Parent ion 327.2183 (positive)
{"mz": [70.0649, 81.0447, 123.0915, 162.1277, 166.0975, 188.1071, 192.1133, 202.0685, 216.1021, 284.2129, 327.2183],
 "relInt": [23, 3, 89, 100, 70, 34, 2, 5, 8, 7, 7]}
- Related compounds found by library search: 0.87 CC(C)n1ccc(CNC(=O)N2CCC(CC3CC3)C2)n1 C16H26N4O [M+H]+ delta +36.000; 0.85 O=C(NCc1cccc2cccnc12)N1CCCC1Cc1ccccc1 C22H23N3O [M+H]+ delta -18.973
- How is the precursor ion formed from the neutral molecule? [M+H]+
- Best-fit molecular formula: C19H26N4O
- Formula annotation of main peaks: 166.0975 C8H12N3O+, 162.1277 C11H16N+, 123.0915 C7H11N2+
- Inferred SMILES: CCc1ccc2c(c1)CCN(C(=O)NCc1ccn(C(C)C)n1)C2
- Instrument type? Orbitrap ID-X
- CE: NCE 20
